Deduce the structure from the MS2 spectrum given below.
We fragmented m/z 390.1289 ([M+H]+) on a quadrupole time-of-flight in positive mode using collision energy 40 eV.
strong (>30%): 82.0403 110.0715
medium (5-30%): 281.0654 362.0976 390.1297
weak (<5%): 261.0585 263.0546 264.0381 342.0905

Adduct [M+H]+ -> M = 390.1289 - 1.0073 = 389.1216 Da
130 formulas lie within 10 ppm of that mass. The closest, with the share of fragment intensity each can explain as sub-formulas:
C12H20FN9OS2 0.0 ppm, 100%
C13H26Cl2FN5OS -0.7 ppm, 100%
C11H22ClF2N7O2S +1.0 ppm, 100%
C17H14F3N7O +1.1 ppm, 100%
C24H17F2NO2 -2.9 ppm, 100%
On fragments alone C17H14F3N7O and C24H17F2NO2 are a draw. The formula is C17H14F3N7O (+1.1 ppm, RDBE 13).
What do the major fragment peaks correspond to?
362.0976 C15H11F3N7O+, loss of ethylene (C2H4)
281.0654 C12H8F3N4O+, loss of C5H7N3
110.0715 C5H8N3+, loss of C12H7F3N4O
82.0403 C3H4N3+, loss of C14H11F3N4O
Here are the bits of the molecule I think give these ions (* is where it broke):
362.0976 *n1ncnc1Cn1cnc2c(cnn2-c2cccc(C(F)(F)F)c2)c1=O
281.0654 *n1cnc2c(cnn2-c2cccc(C(F)(F)F)c2)c1=O
110.0715 *Cc1ncnn1CC
The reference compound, CCn1ncnc1Cn1cnc2c(cnn2-c2cccc(C(F)(F)F)c2)c1=O, has the formula C17H14F3N7O.
